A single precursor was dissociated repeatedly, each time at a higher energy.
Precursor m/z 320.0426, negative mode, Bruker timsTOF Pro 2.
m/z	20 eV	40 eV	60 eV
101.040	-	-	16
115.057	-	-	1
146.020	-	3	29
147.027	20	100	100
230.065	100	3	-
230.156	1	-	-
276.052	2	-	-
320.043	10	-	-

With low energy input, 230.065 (C13H12NOS-) is the prominent product ion; with high energy input, 147.027 (C9H7S-) is.
adduct: [M-H]-
formula: C15H15NO3S2
smiles: Cc1c(C(=O)NC2(C(=O)O)CCSC2)sc2ccccc12
